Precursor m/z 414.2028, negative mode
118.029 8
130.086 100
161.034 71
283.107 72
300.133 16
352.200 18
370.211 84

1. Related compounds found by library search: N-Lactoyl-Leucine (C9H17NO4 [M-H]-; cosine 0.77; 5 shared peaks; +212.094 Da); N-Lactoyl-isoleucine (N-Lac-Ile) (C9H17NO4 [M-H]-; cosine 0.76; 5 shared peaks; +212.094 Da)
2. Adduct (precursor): [M-H]-
3. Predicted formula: C22H29N3O5
4. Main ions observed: 370.211 C21H28N3O3-, 300.133 C16H18N3O3-, 283.107 C16H15N2O3-, 161.034 C8H5N2O2-, 130.086 C6H12NO2-
5. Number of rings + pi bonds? 10
6. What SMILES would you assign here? CC(C)CC(NC(=O)C1CCC(Cn2c(=O)[nH]c3ccccc3c2=O)CC1)C(=O)O
7. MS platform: Orbitrap ID-X
8. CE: NCE 45%
